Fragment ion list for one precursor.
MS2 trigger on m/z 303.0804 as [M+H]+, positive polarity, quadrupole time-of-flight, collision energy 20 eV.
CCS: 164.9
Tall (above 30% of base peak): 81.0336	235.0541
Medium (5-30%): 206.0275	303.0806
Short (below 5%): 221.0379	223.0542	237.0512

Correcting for [M+H]+, the parent compound comes out at 303.0804 - 1.0073 = 302.0731 Da.
formula_candidates=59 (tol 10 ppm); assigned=C15H14N2O3S; error=+2.0 ppm; rdbe=10
My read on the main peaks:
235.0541 C11H11N2O2S+, loss of C4H4O
206.0275 C10H8NO2S+, loss of C5H7NO
81.0336 C5H5O+, loss of C10H10N2O2S
Here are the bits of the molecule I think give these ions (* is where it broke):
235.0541 *Cn1c(=O)[nH]c2sc3c(c2c1=O)CCCC3
81.0336 *Cc1ccco1
The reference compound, O=c1[nH]c2sc3c(c2c(=O)n1Cc1ccco1)CCCC3, has the formula C15H14N2O3S.
